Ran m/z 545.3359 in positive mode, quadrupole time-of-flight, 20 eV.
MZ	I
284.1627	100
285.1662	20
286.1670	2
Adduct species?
[2M+Na]+
Exact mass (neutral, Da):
261.1729
State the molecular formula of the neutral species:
C16H23NO2
Interpreted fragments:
284.1627 C16H23NNaO2+
